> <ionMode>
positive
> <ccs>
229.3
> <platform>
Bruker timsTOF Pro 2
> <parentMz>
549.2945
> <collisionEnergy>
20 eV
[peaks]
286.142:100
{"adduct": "[2M+Na]+", "neutral_mass": "263.1521", "formula": "C15H21NO3", "fragments": "286.142 C15H21NNaO3+"}
